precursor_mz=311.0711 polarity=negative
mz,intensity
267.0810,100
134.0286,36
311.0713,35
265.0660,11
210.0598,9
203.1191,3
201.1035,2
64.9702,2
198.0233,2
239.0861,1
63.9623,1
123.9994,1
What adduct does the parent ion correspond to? [M-H]-. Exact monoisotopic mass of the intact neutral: 312.0780. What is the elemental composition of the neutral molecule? C13H16N2O5S. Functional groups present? carboxylic acid; amide; sulfonamide; benzene ring. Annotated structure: C(NC(=O)c1cccc(S(=O)(=O)NCC2CC2)c1)C(=O)O. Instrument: Bruker timsTOF Pro 2. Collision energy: 20/40/60 eV combined. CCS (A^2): 169.2.
